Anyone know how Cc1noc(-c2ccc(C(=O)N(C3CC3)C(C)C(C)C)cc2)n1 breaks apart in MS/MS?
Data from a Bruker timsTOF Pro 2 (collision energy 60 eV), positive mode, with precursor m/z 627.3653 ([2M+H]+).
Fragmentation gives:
159.056=5
187.051=100
244.109=5
CCS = 255.3
